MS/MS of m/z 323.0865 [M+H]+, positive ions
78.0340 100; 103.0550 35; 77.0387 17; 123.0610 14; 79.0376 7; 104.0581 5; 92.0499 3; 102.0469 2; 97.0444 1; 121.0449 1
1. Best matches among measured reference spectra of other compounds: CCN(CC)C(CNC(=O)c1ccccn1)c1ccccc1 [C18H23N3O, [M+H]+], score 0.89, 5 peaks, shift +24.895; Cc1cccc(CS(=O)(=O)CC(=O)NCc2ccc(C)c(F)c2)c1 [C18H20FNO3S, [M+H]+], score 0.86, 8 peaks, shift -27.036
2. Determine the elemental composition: C15H15FN2O3S
3. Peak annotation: 123.0610 C8H8F+, 78.0340 C5H4N+, 77.0387 C6H5+
4. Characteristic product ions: 77.0387 = phenyl
5. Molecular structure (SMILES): O=C(CS(=O)(=O)c1ccccn1)NCCc1ccc(F)cc1
6. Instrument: Bruker timsTOF Pro 2
7. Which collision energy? 60 eV
8. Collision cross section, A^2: 169.9
